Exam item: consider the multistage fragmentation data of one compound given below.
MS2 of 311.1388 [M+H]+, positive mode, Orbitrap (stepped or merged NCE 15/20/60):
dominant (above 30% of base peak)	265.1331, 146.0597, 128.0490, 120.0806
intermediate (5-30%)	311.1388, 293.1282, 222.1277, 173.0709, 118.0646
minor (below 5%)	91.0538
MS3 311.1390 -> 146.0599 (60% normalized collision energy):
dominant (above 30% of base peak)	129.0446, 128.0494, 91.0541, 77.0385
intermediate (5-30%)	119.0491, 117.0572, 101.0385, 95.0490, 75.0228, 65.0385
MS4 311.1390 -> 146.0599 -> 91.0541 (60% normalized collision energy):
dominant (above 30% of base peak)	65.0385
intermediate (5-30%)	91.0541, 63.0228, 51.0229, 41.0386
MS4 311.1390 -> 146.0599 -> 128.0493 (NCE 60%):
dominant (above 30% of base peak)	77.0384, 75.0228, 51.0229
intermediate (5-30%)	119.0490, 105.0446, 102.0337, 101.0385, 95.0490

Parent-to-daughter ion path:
C18H19N2O3+ -(C9H11NO2)-> C9H8NO+ -(C2HNO)-> C7H7+
C18H19N2O3+ -(C9H11NO2)-> C9H8NO+ -(H2O)-> C9H6N+
1. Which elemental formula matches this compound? C18H18N2O3
2. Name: N-(2,3-dihydro-1H-indol-1-ylcarbonyl)-L-phenylalanine
3. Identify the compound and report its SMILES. O=C(O)C(Cc1ccccc1)NC(=O)N1CCc2ccccc21
